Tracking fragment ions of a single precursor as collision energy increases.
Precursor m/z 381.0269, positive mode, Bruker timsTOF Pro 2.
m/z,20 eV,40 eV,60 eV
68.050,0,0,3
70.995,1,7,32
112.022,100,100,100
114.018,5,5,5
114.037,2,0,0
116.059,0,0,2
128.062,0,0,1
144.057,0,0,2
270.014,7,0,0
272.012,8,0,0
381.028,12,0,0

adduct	[M+H]+
fragments	112.022 C5H6NS+
formula	C16H17BrN2O2S
smiles	C1(c2ccc(Br)cc2)CN(Cc2cnc(C)s2)CC1C(=O)O
